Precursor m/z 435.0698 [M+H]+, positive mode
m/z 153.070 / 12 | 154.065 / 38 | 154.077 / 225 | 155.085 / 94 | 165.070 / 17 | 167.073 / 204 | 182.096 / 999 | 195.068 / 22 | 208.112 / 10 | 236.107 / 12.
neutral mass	434.0630
formula	C23H19BrN2O2
smiles	c12ccc(N3CC(C(=O)Nc4ccccc4Br)CC3=O)c3cccc(c13)CC2
instrument	Orbitrap ID-X
collision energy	NCE 60
